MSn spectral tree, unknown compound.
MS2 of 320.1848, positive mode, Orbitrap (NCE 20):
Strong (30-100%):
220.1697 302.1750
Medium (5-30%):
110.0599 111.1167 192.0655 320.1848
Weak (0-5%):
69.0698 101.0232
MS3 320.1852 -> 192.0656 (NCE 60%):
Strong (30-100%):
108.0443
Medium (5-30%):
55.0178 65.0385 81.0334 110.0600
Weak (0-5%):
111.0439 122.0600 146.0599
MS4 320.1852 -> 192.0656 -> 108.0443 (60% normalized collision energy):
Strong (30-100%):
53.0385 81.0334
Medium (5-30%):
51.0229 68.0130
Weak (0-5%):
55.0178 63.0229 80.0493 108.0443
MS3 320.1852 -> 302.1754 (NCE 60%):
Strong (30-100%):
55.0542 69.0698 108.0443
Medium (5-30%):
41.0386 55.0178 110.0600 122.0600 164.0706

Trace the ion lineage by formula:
C18H26NO4+ -(C8H16O)-> C10H10NO3+ -(C4H4O2)-> C6H6NO+
C18H26NO4+ -(H2O)-> C18H24NO3+
adduct: [M+H]+
formula: C18H25NO4
smiles: O=C(O)CCC(=O)Nc1ccc(OCCC2CCCCC2)cc1
